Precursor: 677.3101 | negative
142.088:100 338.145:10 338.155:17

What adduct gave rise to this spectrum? [2M-H]-. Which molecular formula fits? C19H21N3O3. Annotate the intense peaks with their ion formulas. 142.088 C7H12NO2-. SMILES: O=C(O)CC1CCCN(C(=O)Nc2ccnc(-c3ccccc3)c2)C1. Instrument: Bruker timsTOF Pro 2. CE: 40 eV. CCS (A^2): 258.8.
